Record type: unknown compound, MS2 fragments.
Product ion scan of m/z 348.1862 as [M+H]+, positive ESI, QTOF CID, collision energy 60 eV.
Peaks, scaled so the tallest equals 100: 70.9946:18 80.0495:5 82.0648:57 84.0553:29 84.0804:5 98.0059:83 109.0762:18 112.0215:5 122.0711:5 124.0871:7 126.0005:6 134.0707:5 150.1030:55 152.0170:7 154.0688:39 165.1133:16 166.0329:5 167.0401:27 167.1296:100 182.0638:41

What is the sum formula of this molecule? C17H25N5OS. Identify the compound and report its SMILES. Cn1cnnc1C1CCN(C(=O)Cc2csc(C(C)(C)C)n2)CC1. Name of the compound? 2-(2-tert-butyl-1,3-thiazol-4-yl)-1-[4-(4-methyl-4H-1,2,4-triazol-3-yl)piperidin-1-yl]ethan-1-one.
